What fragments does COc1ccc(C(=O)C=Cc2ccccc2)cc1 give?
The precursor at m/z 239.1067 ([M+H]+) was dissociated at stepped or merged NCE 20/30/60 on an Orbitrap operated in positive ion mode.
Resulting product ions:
strong (>30%): 103.0539 [C8H7+] 131.0489 [C9H7O+] 135.0438 [C8H7O2+] 239.1068 [C16H15O2+]
medium (5-30%): 79.0539 [C6H7+] 95.0488 [C6H7O+] 161.0596 [C10H9O2+]
weak (<5%): 77.0383 [C6H5+] 92.0253 [C6H4O+] 125.0593 221.0964 [C16H13O+]
